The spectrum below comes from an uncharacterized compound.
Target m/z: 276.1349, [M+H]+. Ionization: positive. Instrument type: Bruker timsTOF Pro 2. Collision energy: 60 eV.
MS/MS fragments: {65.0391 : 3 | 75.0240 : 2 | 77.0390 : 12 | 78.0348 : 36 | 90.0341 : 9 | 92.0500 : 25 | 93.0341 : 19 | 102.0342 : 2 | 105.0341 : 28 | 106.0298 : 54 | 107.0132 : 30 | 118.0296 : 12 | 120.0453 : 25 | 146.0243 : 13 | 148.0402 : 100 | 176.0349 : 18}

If [M+H]+ is correct, the neutral compound is 276.1349 - 1.0073 = 275.1276 Da.
My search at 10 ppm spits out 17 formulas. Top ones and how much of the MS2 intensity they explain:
C14H17N3O3 +2.3 ppm, 100%
C12H19F2N3S +3.1 ppm, 39%
C9H18ClN7O +5.4 ppm, 66%
C8H18N7O2P +6.0 ppm, 67%
C12H14FN7 -6.7 ppm, 45%
Result: C14H17N3O3 explains the most MS/MS signal at +2.3 ppm, RDBE 8.
Main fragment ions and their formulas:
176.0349 C9H6NO3+, loss of C5H12N2
148.0402 C8H6NO2+, loss of C6H12N2O
146.0243 C8H4NO2+, loss of C6H14N2O
120.0453 C7H6NO+, loss of C7H12N2O2
106.0298 C6H4NO+, loss of C8H14N2O2
105.0341 C7H5O+, loss of C7H13N3O2; benzoyl
93.0341 C6H5O+, loss of C8H13N3O2
92.0500 C6H6N+, loss of C8H12N2O3
78.0348 C5H4N+, loss of C9H14N2O3
Confirmed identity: 8-(3-methylpiperazine-1-carbonyl)-3,4-dihydro-2H-1,4-benzoxazin-3-one, C14H17N3O3, c12cccc(C(=O)N3CCNC(C)C3)c1OCC(=O)N2
